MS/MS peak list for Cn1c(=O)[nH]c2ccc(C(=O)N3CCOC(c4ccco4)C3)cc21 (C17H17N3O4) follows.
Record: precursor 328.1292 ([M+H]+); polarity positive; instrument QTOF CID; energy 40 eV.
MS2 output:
175.0506 100
147.0556 56
198.0764 12
119.0608 8
95.0132 4
213.1031 4
199.0845 4
211.0871 2
185.0715 2
154.0871 2
